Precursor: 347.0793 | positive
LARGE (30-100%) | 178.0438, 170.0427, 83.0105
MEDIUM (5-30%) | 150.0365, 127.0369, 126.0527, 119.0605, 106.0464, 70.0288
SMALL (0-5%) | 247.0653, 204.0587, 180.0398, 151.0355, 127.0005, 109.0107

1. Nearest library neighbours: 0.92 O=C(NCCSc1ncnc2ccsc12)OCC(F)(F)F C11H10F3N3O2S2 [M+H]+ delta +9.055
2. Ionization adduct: [M+H]+
3. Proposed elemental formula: C13H13F3N4O2S
4. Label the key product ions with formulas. 178.0438 C8H8N3S+; 170.0427 C5H7F3NO2+; 126.0527 C4H7F3N+; 106.0464 C4H6F2N+; 83.0105 C2H2F3+
5. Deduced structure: O=C(NCCSc1ncn(-c2ccccc2)n1)OCC(F)(F)F
6. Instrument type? Bruker timsTOF Pro 2
7. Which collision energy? 40 eV
8. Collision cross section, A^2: 174.0
